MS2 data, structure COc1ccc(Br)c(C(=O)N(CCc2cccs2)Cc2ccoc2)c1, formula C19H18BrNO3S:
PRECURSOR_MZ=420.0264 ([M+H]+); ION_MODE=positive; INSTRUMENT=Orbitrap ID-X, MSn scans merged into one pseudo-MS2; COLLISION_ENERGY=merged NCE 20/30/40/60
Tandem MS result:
pk 310.0079 15
pk 212.9545 100
pk 169.9360 39
pk 124.0515 22
pk 111.0259 13
pk 81.0330 43
pk 78.0462 49
pk 63.0228 23
